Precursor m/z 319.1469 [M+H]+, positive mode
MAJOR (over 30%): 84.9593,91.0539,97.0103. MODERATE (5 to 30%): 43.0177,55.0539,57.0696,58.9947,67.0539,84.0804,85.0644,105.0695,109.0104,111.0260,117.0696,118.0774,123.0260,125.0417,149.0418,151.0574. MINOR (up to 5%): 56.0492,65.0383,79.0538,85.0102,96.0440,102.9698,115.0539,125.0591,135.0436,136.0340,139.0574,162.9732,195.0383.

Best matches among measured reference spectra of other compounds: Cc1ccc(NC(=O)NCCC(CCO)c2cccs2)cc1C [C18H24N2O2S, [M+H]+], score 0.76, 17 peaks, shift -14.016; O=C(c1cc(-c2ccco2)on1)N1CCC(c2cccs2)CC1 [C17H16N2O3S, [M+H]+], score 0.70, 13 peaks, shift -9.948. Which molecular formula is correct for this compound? C17H22N2O2S. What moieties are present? alcohol, urea, benzene ring, thiophene. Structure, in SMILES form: O=C(NCCC(CCO)c1cccs1)NCc1ccccc1. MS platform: Orbitrap ID-X. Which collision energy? NCE 60%.
